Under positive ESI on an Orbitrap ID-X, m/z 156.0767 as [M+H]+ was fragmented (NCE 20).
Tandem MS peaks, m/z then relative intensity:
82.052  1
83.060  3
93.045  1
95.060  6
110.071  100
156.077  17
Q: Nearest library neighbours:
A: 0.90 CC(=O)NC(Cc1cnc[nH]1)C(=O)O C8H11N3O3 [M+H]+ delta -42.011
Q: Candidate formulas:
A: C6H9N3O2 (-0.3 ppm)
Q: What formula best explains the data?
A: C6H9N3O2
Q: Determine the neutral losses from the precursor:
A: CH2O2 (formic acid (or H2O + CO)) to 110.071
Q: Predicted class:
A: Organic acids and derivatives > Carboxylic acids and derivatives > Amino acids, peptides, and analogues
Q: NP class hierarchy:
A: Amino acids and Peptides > Small peptides
Q: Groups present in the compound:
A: carboxylic acid, primary amine, imidazole
Q: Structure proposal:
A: NC(Cc1cnc[nH]1)C(=O)O
Q: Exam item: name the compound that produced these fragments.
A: L-histidine
Q: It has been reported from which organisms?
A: Caenorhabditis elegans, Phaseolus vulgaris, Trigonella foenum-graecum, Saccharomyces cerevisiae and others
